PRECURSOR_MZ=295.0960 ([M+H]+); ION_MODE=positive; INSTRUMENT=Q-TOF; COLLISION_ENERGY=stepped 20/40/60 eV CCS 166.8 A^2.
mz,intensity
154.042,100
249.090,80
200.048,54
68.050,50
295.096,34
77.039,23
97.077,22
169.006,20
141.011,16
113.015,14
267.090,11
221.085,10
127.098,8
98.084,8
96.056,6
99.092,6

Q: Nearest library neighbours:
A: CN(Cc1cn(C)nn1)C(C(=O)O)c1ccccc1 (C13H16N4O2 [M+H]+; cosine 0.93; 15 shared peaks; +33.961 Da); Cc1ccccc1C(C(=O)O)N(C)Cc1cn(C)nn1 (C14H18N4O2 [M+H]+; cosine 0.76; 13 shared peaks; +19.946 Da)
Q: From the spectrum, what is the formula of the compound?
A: C13H15ClN4O2
Q: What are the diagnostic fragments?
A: 77.039 = phenyl
Q: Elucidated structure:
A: CN(Cc1cn(C)nn1)C(C(=O)O)c1cccc(Cl)c1
